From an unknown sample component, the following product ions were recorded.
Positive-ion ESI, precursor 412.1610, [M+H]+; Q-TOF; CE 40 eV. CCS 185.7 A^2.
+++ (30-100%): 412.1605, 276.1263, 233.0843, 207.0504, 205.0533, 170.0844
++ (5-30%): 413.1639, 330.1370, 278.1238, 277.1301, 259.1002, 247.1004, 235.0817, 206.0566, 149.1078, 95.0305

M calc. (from [M+H]+): 412.1610 - 1.0073 = 411.1537 Da
139 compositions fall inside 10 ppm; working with C20H24ClF2N3O2 (+2.9 ppm; RDBE 9).
Annotated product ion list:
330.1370 C18H21ClN3O+, loss of C2H4F2O
276.1263 C15H19ClN3+, loss of C5H6F2O2
259.1002 C15H16ClN2+, loss of C5H9F2NO2
233.0843 C13H14ClN2+, loss of C7H11F2NO2
205.0533 C11H10ClN2+, loss of C9H15F2NO2
149.1078 C9H13N2+, loss of C11H12ClF2NO2
95.0305 C3H5F2O+, loss of C17H20ClN3O
Fragmentation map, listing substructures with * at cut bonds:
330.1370 *CCC(=O)N1Cc2cnn(-c3ccccc3Cl)c2CC(C)(C)C1
276.1263 *N1Cc2cnn(-c3ccccc3Cl)c2CC(C)(C)C1
259.1002 *Cc1cnn(-c2ccccc2Cl)c1CC(C)(C)C*
233.0843 *c1cnn(-c2ccccc2Cl)c1CC(*)(C)C
Compound: C(COCC(F)F)C(=O)N1Cc2cnn(-c3ccccc3Cl)c2CC(C)(C)C1; Formula: C20H24ClF2N3O2
